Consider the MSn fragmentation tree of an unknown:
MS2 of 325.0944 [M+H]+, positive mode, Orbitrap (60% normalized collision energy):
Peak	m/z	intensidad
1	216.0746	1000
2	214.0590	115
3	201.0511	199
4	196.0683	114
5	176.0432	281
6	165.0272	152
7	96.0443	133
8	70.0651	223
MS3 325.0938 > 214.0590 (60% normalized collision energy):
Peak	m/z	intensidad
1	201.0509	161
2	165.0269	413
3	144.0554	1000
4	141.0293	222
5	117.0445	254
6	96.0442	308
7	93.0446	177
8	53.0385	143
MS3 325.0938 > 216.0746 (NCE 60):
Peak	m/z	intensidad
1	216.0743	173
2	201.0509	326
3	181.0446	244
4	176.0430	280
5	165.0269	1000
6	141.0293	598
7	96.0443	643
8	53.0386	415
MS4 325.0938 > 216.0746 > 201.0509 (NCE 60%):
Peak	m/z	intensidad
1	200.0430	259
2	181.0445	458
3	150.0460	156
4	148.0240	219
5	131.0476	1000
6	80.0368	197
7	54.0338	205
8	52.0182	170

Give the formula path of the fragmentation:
C11H16F3N4O2S+ -(C2H9NO2S)-> C9H7F3N3+
C11H16F3N4O2S+ -(C2H7NO2S)-> C9H9F3N3+ -(CH3)-> C8H6F3N3+
What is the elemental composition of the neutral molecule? C11H15F3N4O2S
In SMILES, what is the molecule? CN(C1CCN(c2nccc(C(F)(F)F)n2)C1)S(C)(=O)=O
Title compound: N-methyl-N-{1-[4-(trifluoromethyl)pyrimidin-2-yl]pyrrolidin-3-yl}methanesulfonamide
